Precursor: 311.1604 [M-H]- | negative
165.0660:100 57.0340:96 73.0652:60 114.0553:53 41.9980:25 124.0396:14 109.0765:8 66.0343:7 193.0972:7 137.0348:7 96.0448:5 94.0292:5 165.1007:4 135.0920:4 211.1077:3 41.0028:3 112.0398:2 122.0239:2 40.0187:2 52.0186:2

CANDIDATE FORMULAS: C16H25FN2OS (+1.6 ppm), C15H24N2O5 (-2.7 ppm), C14H27F2O3P (+3.5 ppm); 12 CHNOPSFCl formulas within 5 ppm
FORMULA: C15H24N2O5
SMILES: C1CC(C(=O)O)N(C(=O)C2CCCN2C(=O)OC(C)(C)C)C1
NAME: Boc-Pro-Pro-OH
INSTRUMENT: Orbitrap ID-X
COLLISION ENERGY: NCE 60
